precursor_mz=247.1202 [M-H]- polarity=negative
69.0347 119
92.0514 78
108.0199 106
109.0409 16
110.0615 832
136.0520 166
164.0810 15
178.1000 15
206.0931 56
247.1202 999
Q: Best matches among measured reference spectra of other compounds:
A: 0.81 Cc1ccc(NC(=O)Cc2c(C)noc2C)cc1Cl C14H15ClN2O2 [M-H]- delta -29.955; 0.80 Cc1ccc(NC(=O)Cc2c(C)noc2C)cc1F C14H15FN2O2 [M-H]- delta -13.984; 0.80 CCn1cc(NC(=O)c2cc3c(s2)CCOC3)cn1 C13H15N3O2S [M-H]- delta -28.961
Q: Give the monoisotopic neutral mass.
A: 248.1273
Q: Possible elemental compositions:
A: C12H16N4O2 (+0.6 ppm), C7H17ClN8 (+4.1 ppm), C7H16F4N4O (+5.9 ppm), C11H20O6 (+6.0 ppm), C10H21N2O3P (-6.1 ppm); 8 CHNOPSFCl formulas within 10 ppm
Q: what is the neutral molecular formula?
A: C12H16N4O2
Q: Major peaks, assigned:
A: 136.0520 C6H6N3O-; 110.0615 C6H8NO-; 108.0199 C4H2N3O-
Q: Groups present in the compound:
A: amide; pyrazole
Q: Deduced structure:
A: n1oc(C)c(CC(=O)Nc2cnn(CC)c2)c1C
Q: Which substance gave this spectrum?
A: 2-(3,5-dimethyl-1,2-oxazol-4-yl)-N-(1-ethyl-1H-pyrazol-4-yl)acetamide
Q: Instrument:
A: Bruker timsTOF Pro 2
Q: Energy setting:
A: 20 eV
Q: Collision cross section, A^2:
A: 162.5
